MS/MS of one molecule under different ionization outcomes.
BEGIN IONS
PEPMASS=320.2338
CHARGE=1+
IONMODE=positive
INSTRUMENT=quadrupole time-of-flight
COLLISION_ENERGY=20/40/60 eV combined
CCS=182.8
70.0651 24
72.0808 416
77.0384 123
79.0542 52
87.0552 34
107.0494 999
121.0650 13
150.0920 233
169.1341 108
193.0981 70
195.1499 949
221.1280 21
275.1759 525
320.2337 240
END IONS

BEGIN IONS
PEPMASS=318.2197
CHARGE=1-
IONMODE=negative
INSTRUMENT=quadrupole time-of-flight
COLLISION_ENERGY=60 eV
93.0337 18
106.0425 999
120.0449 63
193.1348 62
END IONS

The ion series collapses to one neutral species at 319.2265 from 320.2338 as [M+H]+; 319.2270 from 318.2197 as [M-H]-.
FORMULA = C18H29N3O2
FRAGMENTS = from the [M-H]- precursor, 193.1348 C11H17N2O-, 120.0449 C7H6NO-
SMILES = CN(C)CCN(Cc1cccc(O)c1)C(=O)NCC1CCCC1
